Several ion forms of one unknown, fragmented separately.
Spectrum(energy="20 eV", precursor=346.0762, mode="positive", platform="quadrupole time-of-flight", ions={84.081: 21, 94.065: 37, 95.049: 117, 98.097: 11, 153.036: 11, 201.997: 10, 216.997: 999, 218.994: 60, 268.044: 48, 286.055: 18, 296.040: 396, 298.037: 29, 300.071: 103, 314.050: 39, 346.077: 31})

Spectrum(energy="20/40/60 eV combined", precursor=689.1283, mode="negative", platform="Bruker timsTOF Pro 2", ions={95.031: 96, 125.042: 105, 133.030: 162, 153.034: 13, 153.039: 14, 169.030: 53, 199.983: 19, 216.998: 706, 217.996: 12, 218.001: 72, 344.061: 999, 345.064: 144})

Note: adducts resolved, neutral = 345.0689 from 346.0762 as [M+H]+, 345.0678 from 689.1283 as [2M-H]-.
What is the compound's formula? C14H16FNO6S
Main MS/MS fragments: from the [M+H]+ precursor, 300.071 C13H15FNO4S+; 296.040 C13H11FNO4S+; 268.044 C12H11FNO3S+; 216.997 C8H6FO4S+; 95.049 C6H7O+
What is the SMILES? COC(=O)c1c(F)cccc1S(=O)(=O)N1CCCC1(C)C(=O)O
